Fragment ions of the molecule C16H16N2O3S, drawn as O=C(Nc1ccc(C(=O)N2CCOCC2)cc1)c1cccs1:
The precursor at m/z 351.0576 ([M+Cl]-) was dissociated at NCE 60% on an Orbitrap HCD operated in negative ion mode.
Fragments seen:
m/z;Rel. Int. (%);ion
82.996;100;C4H3S-
118.954;7;
80.980;5;C4HS-
